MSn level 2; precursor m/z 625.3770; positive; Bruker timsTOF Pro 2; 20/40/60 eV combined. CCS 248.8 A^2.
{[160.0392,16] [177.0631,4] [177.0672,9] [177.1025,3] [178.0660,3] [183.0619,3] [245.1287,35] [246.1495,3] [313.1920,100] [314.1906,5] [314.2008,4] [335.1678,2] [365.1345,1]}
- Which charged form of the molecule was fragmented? [2M+H]+
- Neutral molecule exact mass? 312.1838
- Formula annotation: C19H24N2O2
- Fragment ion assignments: 313.1920 C19H25N2O2+; 245.1287 C14H17N2O2+; 177.0672 C9H9N2O2+; 160.0392 C9H6NO2+
- Structure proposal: O=C(Cc1noc2ccccc12)N(C1CCCC1)C1CCCC1
